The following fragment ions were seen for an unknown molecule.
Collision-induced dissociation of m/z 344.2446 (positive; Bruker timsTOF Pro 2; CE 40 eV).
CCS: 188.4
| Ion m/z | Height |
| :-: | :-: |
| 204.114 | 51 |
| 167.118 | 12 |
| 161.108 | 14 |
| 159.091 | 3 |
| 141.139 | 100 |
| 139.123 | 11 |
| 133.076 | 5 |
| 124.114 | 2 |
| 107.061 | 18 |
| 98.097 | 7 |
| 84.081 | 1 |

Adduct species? [M+H]+
Q: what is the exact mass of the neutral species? 343.2372
Which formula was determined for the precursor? C19H30N5O+
Assign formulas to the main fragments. 204.114 C11H14N3O+; 141.139 C8H17N2+; 107.061 C6H7N2+
Fragment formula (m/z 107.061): C6H7N2+
Loss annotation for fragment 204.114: C8H16N2
Neutral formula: C19H29N5O
Anyone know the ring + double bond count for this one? 8
What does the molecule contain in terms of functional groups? tertiary amine; aniline nitrogen; urea; pyridine; piperidine; piperazine
Predicted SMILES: O=C(NC1CCN(c2ccccn2)CC1)N1CCN2CCCCC2C1
